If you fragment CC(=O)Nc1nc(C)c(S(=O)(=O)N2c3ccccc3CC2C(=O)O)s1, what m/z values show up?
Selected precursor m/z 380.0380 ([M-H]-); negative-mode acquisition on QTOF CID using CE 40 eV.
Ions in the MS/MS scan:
162.0559: 999 <C9H8NO2->
155.0281: 58 <C6H7N2OS->
118.0663: 86 <C8H8N->
116.0506: 75 <C8H6N->
83.0261: 77
70.9962: 23
Ion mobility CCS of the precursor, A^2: 179.1
